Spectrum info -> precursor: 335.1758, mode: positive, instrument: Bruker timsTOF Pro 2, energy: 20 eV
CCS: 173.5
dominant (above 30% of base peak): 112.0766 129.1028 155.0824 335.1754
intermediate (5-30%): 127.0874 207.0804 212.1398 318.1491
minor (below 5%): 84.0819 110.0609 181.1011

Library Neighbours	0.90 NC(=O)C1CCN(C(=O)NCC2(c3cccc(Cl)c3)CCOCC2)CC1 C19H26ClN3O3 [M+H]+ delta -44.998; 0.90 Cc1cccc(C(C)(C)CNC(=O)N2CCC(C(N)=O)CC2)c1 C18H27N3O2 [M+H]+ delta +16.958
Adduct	[M+H]+
Neutral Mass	334.1675
Candidate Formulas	C13H26N4O4S (+3.1 ppm), C10H24F2N4O6 (+6.4 ppm), C10H22N8O5 (-8.4 ppm); 40 CHNOPSFCl formulas within 10 ppm
Formula	C13H26N4O4S
Fragments	318.1491 C13H24N3O4S+; 212.1398 C10H18N3O2+; 207.0804 C7H15N2O3S+; 155.0824 C7H11N2O2+; 129.1028 C6H13N2O+; 127.0874 C6H11N2O+; 112.0766 C6H10NO+
Smiles	CCN(CCCNC(=O)N1CCC(C(N)=O)CC1)S(C)(=O)=O
